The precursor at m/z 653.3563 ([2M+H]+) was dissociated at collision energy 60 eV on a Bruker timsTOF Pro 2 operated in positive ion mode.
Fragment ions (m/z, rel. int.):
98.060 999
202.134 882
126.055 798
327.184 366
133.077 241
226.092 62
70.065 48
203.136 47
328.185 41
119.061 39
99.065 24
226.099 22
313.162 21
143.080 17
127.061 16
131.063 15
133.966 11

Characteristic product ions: 70.065 = pyrrolinium (proline/pyrrolidine immonium). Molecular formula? C18H22N4O2. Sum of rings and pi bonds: 10. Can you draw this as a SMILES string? O=C1CCCN1CC(=O)N1CCCC(c2c[nH]c3ncccc23)C1.
